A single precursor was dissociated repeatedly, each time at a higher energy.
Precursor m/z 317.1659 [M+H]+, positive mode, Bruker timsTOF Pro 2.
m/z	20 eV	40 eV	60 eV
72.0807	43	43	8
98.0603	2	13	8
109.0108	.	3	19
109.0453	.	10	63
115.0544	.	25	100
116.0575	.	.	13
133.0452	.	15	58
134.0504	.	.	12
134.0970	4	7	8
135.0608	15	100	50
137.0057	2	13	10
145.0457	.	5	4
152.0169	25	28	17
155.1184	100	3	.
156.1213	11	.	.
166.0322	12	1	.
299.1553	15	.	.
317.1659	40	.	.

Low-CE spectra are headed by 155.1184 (C8H15N2O+); high-CE spectra are headed by 115.0544 (C9H7+).
Q: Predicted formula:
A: C18H21FN2O2
Q: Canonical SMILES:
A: O=C(CC=Cc1cccc(F)c1)NCC1CC(=O)N(C2CC2)C1
